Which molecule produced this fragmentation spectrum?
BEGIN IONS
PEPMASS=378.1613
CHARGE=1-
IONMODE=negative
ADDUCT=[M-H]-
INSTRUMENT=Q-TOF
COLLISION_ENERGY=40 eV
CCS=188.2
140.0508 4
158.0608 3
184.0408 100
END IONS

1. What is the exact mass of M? 379.1696
2. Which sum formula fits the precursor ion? C22H21FN3O2-
3. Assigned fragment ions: 184.0408 C11H6NO2-, 158.0608 C10H8NO-, 140.0508 C10H6N-
4. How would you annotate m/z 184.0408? C11H6NO2-
5. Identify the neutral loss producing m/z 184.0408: C11H15FN2
6. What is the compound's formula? C22H22FN3O2
7. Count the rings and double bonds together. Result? 13
8. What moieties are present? amide; aniline nitrogen; benzene ring; pyridine; aryl fluoride
9. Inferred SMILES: O=C(Cc1cc2ccccc2c(=O)[nH]1)N1CCCN(c2ccccc2F)CC1
